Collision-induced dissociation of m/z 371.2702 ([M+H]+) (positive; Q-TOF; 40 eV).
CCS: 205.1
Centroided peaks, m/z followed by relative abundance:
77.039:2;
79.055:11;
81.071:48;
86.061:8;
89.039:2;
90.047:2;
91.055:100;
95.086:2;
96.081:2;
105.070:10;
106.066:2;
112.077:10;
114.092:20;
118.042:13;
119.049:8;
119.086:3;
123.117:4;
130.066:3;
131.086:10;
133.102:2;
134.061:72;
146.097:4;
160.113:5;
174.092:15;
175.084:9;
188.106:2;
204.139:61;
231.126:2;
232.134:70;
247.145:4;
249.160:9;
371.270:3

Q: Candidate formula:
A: C23H34N2O2
Q: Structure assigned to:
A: 2-cyclopropyl-N-{[4-(2,6-dimethylmorpholine-4-carbonyl)phenyl]methyl}cyclohexan-1-amine
Q: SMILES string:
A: CC1CN(C(=O)c2ccc(CNC3CCCCC3C3CC3)cc2)CC(C)O1
